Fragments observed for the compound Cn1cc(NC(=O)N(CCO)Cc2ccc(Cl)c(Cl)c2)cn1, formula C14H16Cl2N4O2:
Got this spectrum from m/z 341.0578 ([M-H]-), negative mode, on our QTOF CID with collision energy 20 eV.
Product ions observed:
107.0131	2
200.0042	95	C9H8Cl2N-
218.0148	37	C9H10Cl2NO-
243.9891	10
341.0576	100	C14H15Cl2N4O2-
CCS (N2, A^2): 193.8
